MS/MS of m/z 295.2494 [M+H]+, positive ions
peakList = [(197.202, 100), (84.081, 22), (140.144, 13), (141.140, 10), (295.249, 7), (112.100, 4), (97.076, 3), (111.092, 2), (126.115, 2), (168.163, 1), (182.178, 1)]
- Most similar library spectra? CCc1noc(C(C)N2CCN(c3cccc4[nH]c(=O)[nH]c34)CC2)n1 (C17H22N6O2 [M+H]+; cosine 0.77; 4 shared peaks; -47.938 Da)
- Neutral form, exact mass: 294.2420
- MolecularFormula: C16H30N4O
- Calculated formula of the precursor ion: C16H31N4O+
- Compound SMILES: CCc1nnc(C(C)N2CCN(CCC(C)(C)C)CC2)o1
- Instrument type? Bruker timsTOF Pro 2
- Collision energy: stepped 20/40/60 eV
- Collision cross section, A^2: 175.6
